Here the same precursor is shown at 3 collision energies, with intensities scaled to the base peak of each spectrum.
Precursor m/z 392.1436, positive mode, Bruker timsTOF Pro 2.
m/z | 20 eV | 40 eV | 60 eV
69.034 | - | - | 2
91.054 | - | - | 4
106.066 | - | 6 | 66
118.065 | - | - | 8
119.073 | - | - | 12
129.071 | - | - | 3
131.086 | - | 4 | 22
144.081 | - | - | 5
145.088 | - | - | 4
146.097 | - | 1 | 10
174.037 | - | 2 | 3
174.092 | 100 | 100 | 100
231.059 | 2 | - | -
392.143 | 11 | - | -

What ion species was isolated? [M+H]+. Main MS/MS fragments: 174.092 C11H12NO+, 146.097 C10H12N+, 131.086 C10H11+, 119.073 C8H9N+, 106.066 C7H8N+. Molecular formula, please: C22H21N3O2S. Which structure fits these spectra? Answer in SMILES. O=C(Cc1csc(-c2ccccc2)n1)NCc1ccc(N2CCCC2=O)cc1.
